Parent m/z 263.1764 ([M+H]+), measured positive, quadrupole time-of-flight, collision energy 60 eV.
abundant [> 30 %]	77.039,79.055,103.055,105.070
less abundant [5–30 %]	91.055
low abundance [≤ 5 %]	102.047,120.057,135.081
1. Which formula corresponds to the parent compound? C15H22N2O2
2. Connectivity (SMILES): c1(OC)cccc(CNC2(C(N)=O)CCCC2)c1C
